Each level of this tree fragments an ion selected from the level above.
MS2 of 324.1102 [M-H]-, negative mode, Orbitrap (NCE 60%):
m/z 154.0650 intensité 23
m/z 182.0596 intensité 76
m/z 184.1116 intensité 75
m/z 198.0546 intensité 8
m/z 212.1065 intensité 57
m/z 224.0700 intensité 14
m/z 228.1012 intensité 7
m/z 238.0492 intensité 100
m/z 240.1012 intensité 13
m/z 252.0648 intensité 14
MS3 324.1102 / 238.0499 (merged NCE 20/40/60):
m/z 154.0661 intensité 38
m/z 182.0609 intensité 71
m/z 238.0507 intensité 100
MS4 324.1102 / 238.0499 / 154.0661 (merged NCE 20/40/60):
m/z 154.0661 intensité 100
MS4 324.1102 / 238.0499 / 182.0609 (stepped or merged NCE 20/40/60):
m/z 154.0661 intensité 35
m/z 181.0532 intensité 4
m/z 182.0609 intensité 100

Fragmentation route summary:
C16H14N5O3-, minus C2H6N4 gives C14H8NO3-, minus C3O3 gives C11H8N-
C16H14N5O3-, minus C2H6N4 gives C14H8NO3-, minus C2O2 gives C12H8NO-
1. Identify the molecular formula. C16H15N5O3
2. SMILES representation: CC1n2c(=O)c(C(=O)c3nn[nH]n3)c(O)c3cccc(c32)C1(C)C
